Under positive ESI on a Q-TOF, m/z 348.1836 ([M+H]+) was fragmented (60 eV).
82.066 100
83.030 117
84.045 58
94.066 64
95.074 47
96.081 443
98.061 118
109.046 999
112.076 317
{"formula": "C17H22FN5O2", "precursor_ion": "C17H23FN5O2+", "diagnostic_ions": "109.046 = fluorobenzyl", "smiles": "CN(Cc1ccc(F)cc1)C(=O)CN1CCC(O)(Cn2ccnn2)C1"}
